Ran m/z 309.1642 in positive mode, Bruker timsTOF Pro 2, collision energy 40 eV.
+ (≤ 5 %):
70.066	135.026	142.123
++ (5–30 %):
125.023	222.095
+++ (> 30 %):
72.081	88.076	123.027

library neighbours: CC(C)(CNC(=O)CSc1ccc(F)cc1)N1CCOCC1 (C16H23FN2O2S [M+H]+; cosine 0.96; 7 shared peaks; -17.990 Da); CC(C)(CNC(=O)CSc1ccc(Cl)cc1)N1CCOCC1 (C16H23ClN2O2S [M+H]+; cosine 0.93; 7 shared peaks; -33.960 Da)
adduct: [M+H]+
neutral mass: 308.1558
formula: C16H24N2O2S
precursor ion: C16H25N2O2S+
smiles: CC(C)(CNC(=O)CSc1ccccc1)N1CCOCC1
